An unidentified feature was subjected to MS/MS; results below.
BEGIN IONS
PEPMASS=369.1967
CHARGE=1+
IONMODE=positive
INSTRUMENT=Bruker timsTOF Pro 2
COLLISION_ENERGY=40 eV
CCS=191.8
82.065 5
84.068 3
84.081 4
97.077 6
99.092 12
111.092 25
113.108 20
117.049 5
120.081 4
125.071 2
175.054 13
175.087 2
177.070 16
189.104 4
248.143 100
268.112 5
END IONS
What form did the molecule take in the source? [M+H]+. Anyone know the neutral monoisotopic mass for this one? 368.1882. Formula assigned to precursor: C17H29N4O3S+. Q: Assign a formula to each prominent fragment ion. 268.112 C12H18N3O2S+, 248.143 C10H22N3O2S+, 117.049 C4H9N2S+, 113.108 C6H13N2+, 111.092 C6H11N2+, 99.092 C5H11N2+, 97.077 C5H9N2+, 82.065 C5H8N+. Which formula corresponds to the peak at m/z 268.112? C12H18N3O2S+. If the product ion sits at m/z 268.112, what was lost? C5H11NO. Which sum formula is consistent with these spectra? C17H28N4O3S. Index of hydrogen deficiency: 6. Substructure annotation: amide, tertiary amine, sulfonamide, benzene ring, piperazine. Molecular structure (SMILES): CCN(CC)S(=O)(=O)N1CCN(C(C)C(=O)Nc2ccccc2)CC1.
